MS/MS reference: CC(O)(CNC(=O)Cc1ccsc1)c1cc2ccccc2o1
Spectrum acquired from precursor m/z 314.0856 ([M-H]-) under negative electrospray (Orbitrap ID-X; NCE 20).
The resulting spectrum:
98.0242 17
117.0340 6
196.0432 100
